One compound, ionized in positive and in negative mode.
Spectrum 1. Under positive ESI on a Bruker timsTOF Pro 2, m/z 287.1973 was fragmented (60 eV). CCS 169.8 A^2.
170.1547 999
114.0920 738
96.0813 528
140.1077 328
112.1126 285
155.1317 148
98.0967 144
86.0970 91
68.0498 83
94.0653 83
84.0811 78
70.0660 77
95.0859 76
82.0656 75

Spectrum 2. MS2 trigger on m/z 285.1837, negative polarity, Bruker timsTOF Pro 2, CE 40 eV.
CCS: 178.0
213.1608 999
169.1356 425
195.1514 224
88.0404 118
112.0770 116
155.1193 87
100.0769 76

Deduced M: 286.1900 from 287.1973 as [M+H]+, 286.1910 from 285.1837 as [M-H]-.
FORMULA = C14H26N2O4
FRAGMENTS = from the [M+H]+ precursor, 170.1547 C10H20NO+; 140.1077 C8H14NO+; 114.0920 C6H12NO+; 112.1126 C7H14N+; 96.0813 C6H10N+
SMILES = C1C(C)OC(C)CN1C(C(=O)NCCC(=O)O)C(C)C
